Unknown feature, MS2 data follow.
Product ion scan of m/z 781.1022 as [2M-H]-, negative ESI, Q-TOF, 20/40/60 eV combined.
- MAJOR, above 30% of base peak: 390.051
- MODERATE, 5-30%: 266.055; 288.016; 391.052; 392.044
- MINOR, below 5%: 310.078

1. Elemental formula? C15H13ClF3N3O4
2. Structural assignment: CC(O)(CNc1cnn(-c2cccc(C(F)(F)F)c2)c(=O)c1Cl)C(=O)O
